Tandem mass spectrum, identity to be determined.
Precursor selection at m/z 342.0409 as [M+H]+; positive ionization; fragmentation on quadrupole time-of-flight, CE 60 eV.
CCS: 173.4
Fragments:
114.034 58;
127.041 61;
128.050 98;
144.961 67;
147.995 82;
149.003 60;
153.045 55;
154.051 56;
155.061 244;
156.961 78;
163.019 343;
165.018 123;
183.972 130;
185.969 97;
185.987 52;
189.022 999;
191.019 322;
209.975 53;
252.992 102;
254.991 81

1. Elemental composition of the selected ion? C14H14Cl2N3O3+
2. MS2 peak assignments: 252.992 C11H7Cl2N2O+, 189.022 C10H6ClN2+, 155.061 C10H7N2+, 153.045 C10H5N2+, 144.961 C6H3Cl2+
3. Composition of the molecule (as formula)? C14H13Cl2N3O3
4. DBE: 9
5. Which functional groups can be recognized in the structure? ester; amide; benzene ring; pyrazole; aryl chloride
6. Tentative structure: Cc1cc(C(=O)OC(C)C(N)=O)nn1-c1ccc(Cl)cc1Cl
